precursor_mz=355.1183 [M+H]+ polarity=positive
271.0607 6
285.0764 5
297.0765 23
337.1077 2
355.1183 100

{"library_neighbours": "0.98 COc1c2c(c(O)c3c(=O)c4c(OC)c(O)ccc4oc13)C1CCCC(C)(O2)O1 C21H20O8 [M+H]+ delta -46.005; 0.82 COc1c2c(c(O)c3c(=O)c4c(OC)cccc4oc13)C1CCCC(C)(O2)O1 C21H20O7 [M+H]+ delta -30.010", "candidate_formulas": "C13H15F5N4O2 (-1.4 ppm), C20H18O6 (+1.9 ppm), C13H16ClFN8O (-2.7 ppm); 47 CHNOPSFCl formulas within 5 ppm", "formula": "C20H18O6", "class": "Organoheterocyclic compounds > Benzopyrans > 1-benzopyrans", "smiles": "c12cc3oc4cccc(OC)c4c(=O)c3c(O)c1C1CCCC(C)(O2)O1", "name": "Chaetoxanthone B", "instrument": "Orbitrap ID-X", "collision_energy": "NCE 20"}
